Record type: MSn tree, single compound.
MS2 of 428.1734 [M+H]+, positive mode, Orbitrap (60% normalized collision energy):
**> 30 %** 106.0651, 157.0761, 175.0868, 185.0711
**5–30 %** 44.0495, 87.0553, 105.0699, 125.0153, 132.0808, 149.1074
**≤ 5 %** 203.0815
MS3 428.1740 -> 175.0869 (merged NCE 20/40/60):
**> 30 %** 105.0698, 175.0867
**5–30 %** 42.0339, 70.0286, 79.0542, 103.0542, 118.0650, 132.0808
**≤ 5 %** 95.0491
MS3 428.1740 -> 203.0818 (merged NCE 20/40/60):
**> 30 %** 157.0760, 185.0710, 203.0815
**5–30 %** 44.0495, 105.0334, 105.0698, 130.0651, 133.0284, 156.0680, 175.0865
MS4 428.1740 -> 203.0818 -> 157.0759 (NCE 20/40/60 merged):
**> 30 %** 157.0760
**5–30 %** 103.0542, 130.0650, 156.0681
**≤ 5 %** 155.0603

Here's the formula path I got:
C23H27ClN3O3+ -(C13H16ClNO2)-> C10H11N2O+
C23H27ClN3O3+ -(C12H16ClNO)-> C11H11N2O2+ -(CH2O2)-> C10H9N2+
FORMULA	C23H26ClN3O3
SMILES	O=C1NCCN(C(=O)NCC2(c3cccc(Cl)c3)CCOCC2)C1c1ccccc1
